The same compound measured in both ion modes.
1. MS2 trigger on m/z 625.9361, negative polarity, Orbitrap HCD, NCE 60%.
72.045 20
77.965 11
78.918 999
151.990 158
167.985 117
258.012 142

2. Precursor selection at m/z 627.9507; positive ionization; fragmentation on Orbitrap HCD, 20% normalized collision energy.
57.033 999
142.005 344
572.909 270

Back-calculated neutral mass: 626.9434 from 625.9361 as [M-H]-; 626.9434 from 627.9507 as [M+H]+.
{"formula": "C24H17BrCl2FN3O5S", "fragments": "from the [M-H]- precursor, 78.918 Br-", "smiles": "CCC(=O)NS(=O)(=O)c1ccc(NC(=O)Cc2ccc(Br)c(Oc3cc(Cl)cc(C#N)c3)c2F)c(Cl)c1", "name": "Elsulfavirine"}
